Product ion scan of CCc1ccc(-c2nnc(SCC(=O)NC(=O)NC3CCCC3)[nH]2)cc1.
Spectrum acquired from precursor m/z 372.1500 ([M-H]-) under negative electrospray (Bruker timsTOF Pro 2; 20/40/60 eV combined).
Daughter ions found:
172.0888  4 [C10H10N3-]
175.0460  9
187.0989  7
203.0528  21
204.0604  7 [C10H10N3S-]
216.0601  16 [C11H10N3S-]
218.0763  13 [C11H12N3S-]
244.0555  47 [C12H10N3OS-]
261.0820  100 [C12H13N4OS-]
CCS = 201.6
